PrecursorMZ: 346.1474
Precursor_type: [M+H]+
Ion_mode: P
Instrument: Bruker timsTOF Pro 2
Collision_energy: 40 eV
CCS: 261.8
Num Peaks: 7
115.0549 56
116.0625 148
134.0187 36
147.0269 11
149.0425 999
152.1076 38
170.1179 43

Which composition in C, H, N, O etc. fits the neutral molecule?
C19H23NO3S
Functional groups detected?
carboxylic acid; amide; thioether; benzene ring; piperidine
Translate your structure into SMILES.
O=C(O)C1CCN(C(=O)C2CCSc3ccccc32)C2CCCC12
Record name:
1-(3,4-dihydro-2H-1-benzothiopyran-4-carbonyl)-octahydro-1H-cyclopenta[b]pyridine-4-carboxylic acid
